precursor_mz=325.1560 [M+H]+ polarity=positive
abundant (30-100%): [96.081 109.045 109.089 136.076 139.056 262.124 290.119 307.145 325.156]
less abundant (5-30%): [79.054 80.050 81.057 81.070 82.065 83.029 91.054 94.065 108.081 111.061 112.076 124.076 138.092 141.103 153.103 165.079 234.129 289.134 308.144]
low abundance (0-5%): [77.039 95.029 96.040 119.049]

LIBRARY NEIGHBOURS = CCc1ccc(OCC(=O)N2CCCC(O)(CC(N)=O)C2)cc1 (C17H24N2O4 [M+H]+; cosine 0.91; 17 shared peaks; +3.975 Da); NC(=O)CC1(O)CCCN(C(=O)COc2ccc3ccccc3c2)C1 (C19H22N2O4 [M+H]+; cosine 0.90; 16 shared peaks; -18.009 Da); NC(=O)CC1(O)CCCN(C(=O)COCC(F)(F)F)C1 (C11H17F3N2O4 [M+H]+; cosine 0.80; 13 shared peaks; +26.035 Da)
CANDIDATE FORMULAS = C16H21FN2O4 (+0.6 ppm), C17H25O4P (-1.0 ppm), C13H25FN2O4S (-9.8 ppm); 41 CHNOPSFCl formulas within 10 ppm
FORMULA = C16H21FN2O4
FRAGMENTS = 307.145 C16H20FN2O3+; 290.119 C16H17FNO3+; 96.081 C6H10N+
RDBE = 7
SMILES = Cc1ccc(F)c(OCC(=O)N2CCCC(O)(CC(N)=O)C2)c1
INSTRUMENT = Bruker timsTOF Pro 2
COLLISION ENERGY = stepped 20/40/60 eV
CCS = 173.5
